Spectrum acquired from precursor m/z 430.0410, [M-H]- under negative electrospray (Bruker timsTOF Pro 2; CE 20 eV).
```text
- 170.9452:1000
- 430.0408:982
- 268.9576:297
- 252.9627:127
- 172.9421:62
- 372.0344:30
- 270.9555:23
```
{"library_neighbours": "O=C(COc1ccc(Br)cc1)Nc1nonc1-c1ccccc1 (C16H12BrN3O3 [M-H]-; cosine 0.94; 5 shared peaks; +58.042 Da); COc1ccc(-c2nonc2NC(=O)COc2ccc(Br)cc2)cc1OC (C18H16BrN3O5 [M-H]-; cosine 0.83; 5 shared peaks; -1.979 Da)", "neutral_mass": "431.0481", "formula": "C19H18BrN3O4", "fragments": "372.0344 C17H15BrN3O2-, 170.9452 C6H4BrO-", "groups": "amide, benzene ring, aryl bromide", "smiles": "CC(C)Oc1ccc(-c2nonc2NC(=O)COc2ccc(Br)cc2)cc1"}
